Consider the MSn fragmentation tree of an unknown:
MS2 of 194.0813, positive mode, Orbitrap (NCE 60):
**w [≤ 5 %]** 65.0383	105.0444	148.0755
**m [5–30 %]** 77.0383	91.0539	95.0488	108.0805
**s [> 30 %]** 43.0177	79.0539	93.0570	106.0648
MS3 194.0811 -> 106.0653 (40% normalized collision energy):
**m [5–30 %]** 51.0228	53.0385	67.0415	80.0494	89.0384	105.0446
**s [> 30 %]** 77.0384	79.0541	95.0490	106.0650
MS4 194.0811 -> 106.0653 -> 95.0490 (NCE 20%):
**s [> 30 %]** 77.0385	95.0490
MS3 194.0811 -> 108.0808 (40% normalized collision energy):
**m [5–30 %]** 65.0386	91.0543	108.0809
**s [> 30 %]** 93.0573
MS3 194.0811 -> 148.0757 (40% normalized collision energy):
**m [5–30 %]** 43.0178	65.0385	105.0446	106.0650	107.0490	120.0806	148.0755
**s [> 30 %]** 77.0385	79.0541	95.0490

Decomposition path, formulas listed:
C10H12NO3+ -(C3H4O3)-> C7H8N+
C10H12NO3+ -(C3H2O3)-> C7H10N+
C10H12NO3+ -(CH2O2)-> C9H10NO+
1. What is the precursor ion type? [M+H]+
2. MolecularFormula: C10H11NO3
3. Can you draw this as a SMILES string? CC(=O)Nc1ccc(C)c(C(=O)O)c1
4. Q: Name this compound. 5-acetamido-2-methylbenzoic acid
